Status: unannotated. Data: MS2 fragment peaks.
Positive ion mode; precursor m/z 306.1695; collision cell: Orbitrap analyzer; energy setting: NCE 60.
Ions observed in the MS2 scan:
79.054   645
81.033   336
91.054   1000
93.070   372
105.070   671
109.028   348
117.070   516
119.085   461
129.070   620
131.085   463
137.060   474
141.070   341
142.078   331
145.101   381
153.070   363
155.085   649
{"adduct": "[M+NH4]+", "formula": "C17H20O4", "smiles": "C=C1C(=O)OC2C1CCC(=C)C1CC(OC(C)=O)C(=C)C12", "name": "Zaluzanin D", "reported_from": "Zaluzania triloba, Zaluzania angusta"}
